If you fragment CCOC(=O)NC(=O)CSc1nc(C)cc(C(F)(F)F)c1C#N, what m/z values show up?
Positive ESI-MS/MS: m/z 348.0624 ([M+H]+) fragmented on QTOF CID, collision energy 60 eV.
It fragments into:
ions = {137.0515: 0.16, 160.0372: (0.06, "C7H5F3N+"), 165.0263: (0.14, "C8H3F2N2+"), 167.0420: (0.12, "C8H5F2N2+"), 185.0324: (0.09, "C8H4F3N2+"), 187.0485: (1.00, "C8H6F3N2+"), 231.0202: 0.20}
CCS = 173.1
